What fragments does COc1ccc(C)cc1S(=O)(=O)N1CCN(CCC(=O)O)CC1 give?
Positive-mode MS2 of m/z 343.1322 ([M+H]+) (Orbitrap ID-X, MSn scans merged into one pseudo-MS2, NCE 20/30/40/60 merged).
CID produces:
56.0494 17
57.0573 10
70.0650 18
74.0598 12
80.0494 14
91.0541 30
93.0697 12
97.0759 69
99.0914 29
115.0625 11
116.0703 30
135.0803 22
149.0446 17
256.0614 48
283.1113 100
343.1318 68
